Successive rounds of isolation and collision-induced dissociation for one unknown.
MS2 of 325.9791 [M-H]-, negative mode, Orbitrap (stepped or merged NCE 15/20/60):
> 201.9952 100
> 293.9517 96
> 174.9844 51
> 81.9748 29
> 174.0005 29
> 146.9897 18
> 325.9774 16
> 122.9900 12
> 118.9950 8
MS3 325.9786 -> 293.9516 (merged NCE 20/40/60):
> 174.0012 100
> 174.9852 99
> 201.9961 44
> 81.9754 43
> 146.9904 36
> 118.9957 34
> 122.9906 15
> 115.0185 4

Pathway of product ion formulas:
C12H8NO6S2- -(CH4O)-> C11H4NO5S2-
{"formula": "C12H9NO6S2", "smiles": "COC(=O)C1=C(O)c2sc(-c3ccco3)cc2S(=O)(=O)N1"}
